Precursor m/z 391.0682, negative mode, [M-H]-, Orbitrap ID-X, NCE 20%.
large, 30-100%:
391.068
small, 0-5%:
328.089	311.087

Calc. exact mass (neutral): 392.0755
Best-matching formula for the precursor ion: C17H13F2N4O3S-
Elemental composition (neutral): C17H14F2N4O3S
Substructure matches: amide, sulfonamide, benzene ring, pyrazole, aryl fluoride
Identify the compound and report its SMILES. NS(=O)(=O)Cc1ccc(C(=O)Nc2cc(-c3cc(F)cc(F)c3)[nH]n2)cc1
